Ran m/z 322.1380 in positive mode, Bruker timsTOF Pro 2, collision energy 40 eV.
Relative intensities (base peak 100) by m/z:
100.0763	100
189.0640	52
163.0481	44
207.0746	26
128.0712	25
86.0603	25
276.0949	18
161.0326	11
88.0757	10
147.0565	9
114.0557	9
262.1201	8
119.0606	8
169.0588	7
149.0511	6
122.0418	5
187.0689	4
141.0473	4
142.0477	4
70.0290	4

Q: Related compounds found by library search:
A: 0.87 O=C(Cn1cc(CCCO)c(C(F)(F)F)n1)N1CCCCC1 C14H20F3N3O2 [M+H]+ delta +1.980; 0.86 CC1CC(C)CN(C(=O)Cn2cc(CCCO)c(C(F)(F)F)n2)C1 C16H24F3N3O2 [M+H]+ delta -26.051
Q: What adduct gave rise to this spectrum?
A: [M+H]+
Q: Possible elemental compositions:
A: C16H20FN3OS (-1.2 ppm), C13H18F3N3O3 (+2.2 ppm), C11H15N9O3 (+2.9 ppm), C11H15F4N7 (-5.6 ppm); 42 CHNOPSFCl formulas within 10 ppm
Q: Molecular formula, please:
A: C13H18F3N3O3
Q: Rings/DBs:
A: 5
Q: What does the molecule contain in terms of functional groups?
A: amide; alcohol; morpholine; pyrazole; trifluoromethyl
Q: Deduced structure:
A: O=C(Cn1cc(CCCO)c(C(F)(F)F)n1)N1CCOCC1
